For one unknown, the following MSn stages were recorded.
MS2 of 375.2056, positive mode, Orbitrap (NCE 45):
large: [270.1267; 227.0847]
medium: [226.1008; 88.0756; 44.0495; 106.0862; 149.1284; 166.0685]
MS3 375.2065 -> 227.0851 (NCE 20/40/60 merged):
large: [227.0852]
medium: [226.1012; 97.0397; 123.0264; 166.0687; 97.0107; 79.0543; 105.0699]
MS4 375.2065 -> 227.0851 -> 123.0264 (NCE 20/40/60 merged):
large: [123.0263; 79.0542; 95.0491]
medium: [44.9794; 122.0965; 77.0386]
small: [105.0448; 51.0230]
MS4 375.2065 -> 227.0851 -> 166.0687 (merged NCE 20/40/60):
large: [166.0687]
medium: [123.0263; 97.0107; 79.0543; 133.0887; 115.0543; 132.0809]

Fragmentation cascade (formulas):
C16H31N4O4S+ -(C6H16N2O2)-> C10H15N2O2S+ -(C3H8N2O2)-> C7H7S+
C16H31N4O4S+ -(C6H16N2O2)-> C10H15N2O2S+ -(CH3NO2)-> C9H12NS+
ADDUCT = [M+H]+
FORMULA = C16H30N4O4S
SMILES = NCCOCCOCCNC(=O)CCCCC1SCC2NC(=O)NC21
